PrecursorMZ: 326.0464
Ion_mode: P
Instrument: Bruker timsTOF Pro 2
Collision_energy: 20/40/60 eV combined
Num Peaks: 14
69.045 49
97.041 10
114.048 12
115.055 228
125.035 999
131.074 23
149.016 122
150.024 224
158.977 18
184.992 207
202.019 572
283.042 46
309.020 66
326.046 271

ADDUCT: [M+H]+
FORMULA: C14H13Cl2N3O2
SMILES: Cc1[nH]c(=O)[nH]c1C(=O)NC1(c2c(Cl)cccc2Cl)CC1
